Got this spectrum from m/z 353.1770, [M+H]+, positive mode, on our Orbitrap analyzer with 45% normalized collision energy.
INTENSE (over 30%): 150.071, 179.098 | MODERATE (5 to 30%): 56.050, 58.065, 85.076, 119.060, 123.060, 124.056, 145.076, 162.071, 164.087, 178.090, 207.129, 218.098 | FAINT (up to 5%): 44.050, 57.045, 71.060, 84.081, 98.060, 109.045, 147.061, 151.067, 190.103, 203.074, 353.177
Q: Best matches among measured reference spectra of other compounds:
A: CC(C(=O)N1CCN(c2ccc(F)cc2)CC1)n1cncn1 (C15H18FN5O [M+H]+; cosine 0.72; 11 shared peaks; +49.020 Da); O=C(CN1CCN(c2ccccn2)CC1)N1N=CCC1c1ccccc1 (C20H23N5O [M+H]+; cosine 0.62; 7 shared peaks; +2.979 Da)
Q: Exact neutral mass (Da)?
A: 352.1699
Q: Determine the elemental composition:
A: C20H21FN4O
Q: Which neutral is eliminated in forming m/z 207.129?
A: C8H6N2O
Q: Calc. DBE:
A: 12
Q: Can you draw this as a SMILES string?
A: CC(C(=O)N1CCNC(c2cccc(F)c2)C1)n1cnc2ccccc21
